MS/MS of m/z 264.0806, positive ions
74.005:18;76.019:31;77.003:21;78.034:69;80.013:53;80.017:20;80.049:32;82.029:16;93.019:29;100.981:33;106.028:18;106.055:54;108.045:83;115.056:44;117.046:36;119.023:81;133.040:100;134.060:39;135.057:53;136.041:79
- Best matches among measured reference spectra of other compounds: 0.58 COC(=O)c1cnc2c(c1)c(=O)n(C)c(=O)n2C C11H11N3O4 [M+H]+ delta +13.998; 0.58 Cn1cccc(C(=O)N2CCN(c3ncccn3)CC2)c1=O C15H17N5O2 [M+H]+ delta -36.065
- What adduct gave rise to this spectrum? [M+H]+
- Which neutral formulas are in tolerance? C20H9N (-0.7 ppm), C6H12F3N3O5 (+1.6 ppm), C12H13N3O2S (+1.8 ppm), C7H8F3N7O (-3.5 ppm), C14H11F2NO2 (-9.4 ppm); 29 CHNOPSFCl formulas within 10 ppm
- Write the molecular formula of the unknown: C12H13N3O2S
- What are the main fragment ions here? 135.057 C7H7N2O+; 133.040 C7H5N2O+; 119.023 C6H3N2O+; 117.046 C7H5N2+; 82.029 C4H4NO+; 80.049 C5H6N+; 78.034 C5H4N+; 74.005 C2H4NS+
- Report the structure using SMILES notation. c1nc2onc(C)c2cc1C(=O)N1CCSCC1
- Instrument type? Bruker timsTOF Pro 2
- Which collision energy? 60 eV
